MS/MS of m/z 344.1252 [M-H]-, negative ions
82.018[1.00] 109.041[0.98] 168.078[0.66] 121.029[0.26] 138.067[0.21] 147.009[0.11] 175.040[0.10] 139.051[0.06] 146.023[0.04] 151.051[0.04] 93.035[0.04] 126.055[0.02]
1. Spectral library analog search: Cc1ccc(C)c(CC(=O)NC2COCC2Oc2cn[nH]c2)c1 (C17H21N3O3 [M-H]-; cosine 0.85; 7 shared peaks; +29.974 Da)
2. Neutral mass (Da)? 345.1325
3. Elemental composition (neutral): C17H19N3O5
4. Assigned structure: O=C(Cc1ccc2c(c1)OCCO2)NC1COCC1Oc1cn[nH]c1
5. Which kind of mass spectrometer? Bruker timsTOF Pro 2
6. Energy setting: 40 eV
7. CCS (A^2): 176.6
